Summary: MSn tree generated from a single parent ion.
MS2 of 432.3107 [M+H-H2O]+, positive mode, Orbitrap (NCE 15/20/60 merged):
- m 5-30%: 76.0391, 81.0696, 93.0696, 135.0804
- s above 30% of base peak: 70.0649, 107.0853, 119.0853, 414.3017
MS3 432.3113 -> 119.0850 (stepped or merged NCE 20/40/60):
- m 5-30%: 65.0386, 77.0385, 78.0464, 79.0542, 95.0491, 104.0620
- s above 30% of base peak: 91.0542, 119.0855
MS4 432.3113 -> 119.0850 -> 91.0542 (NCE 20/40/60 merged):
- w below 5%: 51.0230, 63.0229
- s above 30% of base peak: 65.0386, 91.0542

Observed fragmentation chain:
C26H42NO4+ -(C17H31NO4)-> C9H11+ -(C2H4)-> C7H7+
Question: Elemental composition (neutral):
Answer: C26H43NO5
Question: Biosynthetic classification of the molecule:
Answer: Terpenoids; Steroids
Question: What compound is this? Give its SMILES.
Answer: CC(CCC(=O)NCC(=O)O)C1CCC2C3C(O)CC4CC(O)CCC4(C)C3CCC12C
Question: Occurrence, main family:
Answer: Hominidae
